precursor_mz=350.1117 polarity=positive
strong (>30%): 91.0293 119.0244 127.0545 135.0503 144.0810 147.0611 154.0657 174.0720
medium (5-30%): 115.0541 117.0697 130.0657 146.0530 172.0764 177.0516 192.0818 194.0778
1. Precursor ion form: [M+H]+
2. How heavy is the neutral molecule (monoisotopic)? 349.1038
3. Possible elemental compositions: C19H18ClF2NO (-0.2 ppm), C17H14F3N3O2 (+1.8 ppm), C8H21Cl2N7O4 (+3.5 ppm), C13H20ClF4NO3 (-6.8 ppm); 88 CHNOPSFCl formulas within 10 ppm
4. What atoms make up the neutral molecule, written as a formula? C17H14F3N3O2
5. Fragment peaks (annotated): 194.0778 C11H10F2N+; 192.0818 C11H11FNO+; 144.0810 C10H10N+; 127.0545 C10H7+; 119.0244 C6H3N2O+; 117.0697 C9H9+; 115.0541 C9H7+; 91.0293 C5H3N2+
6. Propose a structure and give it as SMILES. N#Cc1c[nH]c(C(=O)N2CC(O)CC2c2ccccc2C(F)(F)F)c1
7. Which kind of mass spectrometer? Bruker timsTOF Pro 2
8. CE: 60 eV
9. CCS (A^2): 178.0
